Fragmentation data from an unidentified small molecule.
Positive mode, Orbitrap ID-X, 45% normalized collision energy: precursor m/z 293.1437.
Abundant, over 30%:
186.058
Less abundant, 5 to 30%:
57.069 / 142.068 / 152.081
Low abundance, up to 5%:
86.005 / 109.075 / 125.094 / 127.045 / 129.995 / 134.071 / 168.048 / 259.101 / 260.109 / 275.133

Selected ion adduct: [M+H]+. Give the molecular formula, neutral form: C14H20N4OS. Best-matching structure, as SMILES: CCc1nn(C)cc1NC(=O)c1csc(C(C)(C)C)n1.
